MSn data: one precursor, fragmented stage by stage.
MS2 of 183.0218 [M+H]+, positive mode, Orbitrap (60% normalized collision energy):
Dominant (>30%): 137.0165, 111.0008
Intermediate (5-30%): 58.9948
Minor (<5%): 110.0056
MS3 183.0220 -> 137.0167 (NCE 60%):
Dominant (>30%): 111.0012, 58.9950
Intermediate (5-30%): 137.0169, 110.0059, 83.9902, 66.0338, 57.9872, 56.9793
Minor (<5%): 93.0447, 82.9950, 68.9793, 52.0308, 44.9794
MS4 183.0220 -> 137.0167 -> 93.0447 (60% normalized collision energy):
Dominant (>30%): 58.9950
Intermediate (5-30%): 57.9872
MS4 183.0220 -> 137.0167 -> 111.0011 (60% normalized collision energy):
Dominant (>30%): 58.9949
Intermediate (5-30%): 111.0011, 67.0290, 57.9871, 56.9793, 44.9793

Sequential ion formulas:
C7H7N2O2S+ -(CH2O2)-> C6H5N2S+ -(CS)-> C5H5N2+
C7H7N2O2S+ -(CH2O2)-> C6H5N2S+ -(C2H2)-> C4H3N2S+
FORMULA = C7H6N2O2S
SMILES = c1c[n+]2cc(CC(=O)[O-])[nH]c2s1
